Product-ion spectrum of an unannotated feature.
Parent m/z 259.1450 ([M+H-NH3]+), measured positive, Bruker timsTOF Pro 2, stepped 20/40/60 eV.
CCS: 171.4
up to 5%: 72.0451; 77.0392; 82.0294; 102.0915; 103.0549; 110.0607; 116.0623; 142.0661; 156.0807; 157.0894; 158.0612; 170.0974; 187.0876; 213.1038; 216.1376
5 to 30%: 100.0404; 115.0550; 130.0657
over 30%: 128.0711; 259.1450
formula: C15H21N3O2
smiles: CCOC1CN(C(=O)NC2Cc3ccccc3C2N)C1
